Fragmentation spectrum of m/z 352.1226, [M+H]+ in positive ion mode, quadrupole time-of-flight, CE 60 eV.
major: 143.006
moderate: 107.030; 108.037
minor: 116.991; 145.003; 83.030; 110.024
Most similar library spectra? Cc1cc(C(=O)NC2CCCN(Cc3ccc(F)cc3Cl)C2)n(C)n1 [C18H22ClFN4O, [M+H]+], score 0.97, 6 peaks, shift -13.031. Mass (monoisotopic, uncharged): 351.1150. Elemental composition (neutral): C17H19ClFN3O2. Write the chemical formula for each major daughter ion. 143.006 C7H5ClF+, 108.037 C7H5F+, 107.030 C7H4F+. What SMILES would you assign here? Cc1cc(C(=O)NC2CCCN(Cc3ccc(F)cc3Cl)C2)no1. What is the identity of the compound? N-{1-[(2-chloro-4-fluorophenyl)methyl]piperidin-3-yl}-5-methyl-1,2-oxazole-3-carboxamide.
